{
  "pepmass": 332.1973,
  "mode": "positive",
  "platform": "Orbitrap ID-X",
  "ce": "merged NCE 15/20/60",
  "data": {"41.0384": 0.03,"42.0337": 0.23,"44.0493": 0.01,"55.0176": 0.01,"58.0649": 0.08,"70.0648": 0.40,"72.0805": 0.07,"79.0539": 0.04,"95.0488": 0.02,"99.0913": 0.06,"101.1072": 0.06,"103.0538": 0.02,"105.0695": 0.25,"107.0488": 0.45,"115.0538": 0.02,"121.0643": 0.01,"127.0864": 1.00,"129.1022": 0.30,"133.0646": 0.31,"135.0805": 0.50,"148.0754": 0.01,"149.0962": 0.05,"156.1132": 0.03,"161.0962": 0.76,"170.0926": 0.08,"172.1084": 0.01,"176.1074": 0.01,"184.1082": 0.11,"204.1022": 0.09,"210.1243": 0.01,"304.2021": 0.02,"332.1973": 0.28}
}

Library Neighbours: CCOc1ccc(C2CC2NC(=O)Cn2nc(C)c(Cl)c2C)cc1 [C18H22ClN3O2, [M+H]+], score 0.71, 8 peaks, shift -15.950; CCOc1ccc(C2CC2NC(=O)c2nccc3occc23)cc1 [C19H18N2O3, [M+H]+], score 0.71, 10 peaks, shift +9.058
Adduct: [M+H]+
Formula: C18H25N3O3
Precursor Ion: C18H26N3O3+
Smiles: CCOc1ccc(C2CC2NC(=O)N2CC(=O)N(C)C(C)C2)cc1
